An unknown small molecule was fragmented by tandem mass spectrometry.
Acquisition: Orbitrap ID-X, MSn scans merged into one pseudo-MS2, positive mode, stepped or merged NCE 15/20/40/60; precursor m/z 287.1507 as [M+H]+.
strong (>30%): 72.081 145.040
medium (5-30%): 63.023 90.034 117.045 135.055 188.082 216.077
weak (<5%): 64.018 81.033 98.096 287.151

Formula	C15H18N4O2
Smiles	CC(NC(=O)c1ccc2cn[nH]c2c1)C(=O)N1CCCC1
